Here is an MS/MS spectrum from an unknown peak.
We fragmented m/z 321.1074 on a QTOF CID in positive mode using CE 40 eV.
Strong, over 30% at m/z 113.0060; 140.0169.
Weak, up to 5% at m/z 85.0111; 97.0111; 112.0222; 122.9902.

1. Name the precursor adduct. [M+H]+
2. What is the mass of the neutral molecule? 320.0995
3. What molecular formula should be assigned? C16H17FN2O2S
4. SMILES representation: NC(=O)c1csc(CN2CCC(Oc3ccc(F)cc3)C2)c1
